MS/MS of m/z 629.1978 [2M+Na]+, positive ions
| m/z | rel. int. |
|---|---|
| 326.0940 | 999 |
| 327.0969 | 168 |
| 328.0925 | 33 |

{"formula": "C15H17N3O2S", "rdbe": "9", "instrument": "Bruker timsTOF Pro 2", "collision_energy": "20/40/60 eV combined", "ccs": "238.1"}
